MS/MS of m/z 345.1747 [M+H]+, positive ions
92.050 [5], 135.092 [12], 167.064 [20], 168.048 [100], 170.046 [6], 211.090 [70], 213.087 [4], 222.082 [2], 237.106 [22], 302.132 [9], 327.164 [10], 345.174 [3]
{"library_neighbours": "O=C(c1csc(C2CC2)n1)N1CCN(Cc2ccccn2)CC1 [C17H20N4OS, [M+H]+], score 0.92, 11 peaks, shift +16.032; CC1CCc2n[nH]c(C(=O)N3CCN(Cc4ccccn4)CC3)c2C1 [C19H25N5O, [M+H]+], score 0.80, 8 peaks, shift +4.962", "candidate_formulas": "C19H30Cl2O (+0.2 ppm), C18H24N4OS (+1.0 ppm), C15H25FN4O2S (-2.3 ppm), C16H26FN2O3P (+2.7 ppm), C14H26F2O7 (+8.0 ppm); 50 CHNOPSFCl formulas within 10 ppm", "formula": "C18H24N4OS", "precursor_ion": "C18H25N4OS+", "rdbe": "9", "smiles": "CC(C)(C)c1nc(C(=O)N2CCN(Cc3ccccn3)CC2)cs1", "instrument": "Bruker timsTOF Pro 2", "collision_energy": "40 eV", "ccs": "189.7"}
